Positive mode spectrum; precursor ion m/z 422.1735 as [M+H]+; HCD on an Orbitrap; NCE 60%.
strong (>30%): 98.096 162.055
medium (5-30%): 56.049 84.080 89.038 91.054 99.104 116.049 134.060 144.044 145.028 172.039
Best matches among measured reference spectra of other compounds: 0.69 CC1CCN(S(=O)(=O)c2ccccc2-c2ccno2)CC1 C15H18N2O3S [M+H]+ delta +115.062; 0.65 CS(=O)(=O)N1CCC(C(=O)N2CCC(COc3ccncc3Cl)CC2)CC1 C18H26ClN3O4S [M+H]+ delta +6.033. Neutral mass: 421.1671. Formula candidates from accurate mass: C20H27N3O5S (-2.2 ppm), C12H29ClFN7O4S (-2.9 ppm), C13H27N9O3S2 (-3.8 ppm), C14H25F2N9S2 (+4.7 ppm); 75 CHNOPSFCl formulas within 5 ppm. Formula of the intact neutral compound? C20H27N3O5S. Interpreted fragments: 99.104 C6H13N+, 98.096 C6H12N+, 91.054 C7H7+, 84.080 C5H10N+, 56.049 C3H6N+. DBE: 9. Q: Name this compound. N-(3-ETHYL-4-{4-METHOXY-3-[(4-METHYLPIPERIDIN-1-YL)SULFONYL]PHENYL}-1,2-OXAZOL-5-YL)ACETAMIDE. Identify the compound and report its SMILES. CCc1noc(NC(C)=O)c1-c1ccc(OC)c(S(=O)(=O)N2CCC(C)CC2)c1.
